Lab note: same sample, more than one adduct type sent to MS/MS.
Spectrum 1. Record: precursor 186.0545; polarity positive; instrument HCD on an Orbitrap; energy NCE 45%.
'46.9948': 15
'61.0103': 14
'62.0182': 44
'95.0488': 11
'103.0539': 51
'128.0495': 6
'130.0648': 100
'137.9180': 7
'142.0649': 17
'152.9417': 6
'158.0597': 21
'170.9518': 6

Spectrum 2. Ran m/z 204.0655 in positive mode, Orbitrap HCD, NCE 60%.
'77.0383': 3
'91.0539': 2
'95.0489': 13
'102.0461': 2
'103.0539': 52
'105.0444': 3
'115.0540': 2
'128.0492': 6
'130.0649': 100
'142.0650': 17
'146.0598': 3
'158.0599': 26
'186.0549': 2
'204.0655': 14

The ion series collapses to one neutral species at 203.0578 from 186.0545 as [M+H-H2O]+; 203.0582 from 204.0655 as [M+H]+.
FORMULA	C11H9NO3
FRAGMENTS	from the [M+H-H2O]+ precursor, 158.0597 C10H8NO+, 142.0649 C10H8N+, 130.0648 C9H8N+, 128.0495 C9H6N+
SMILES	Cc1cccc2c(=O)c(C(=O)O)c[nH]c12
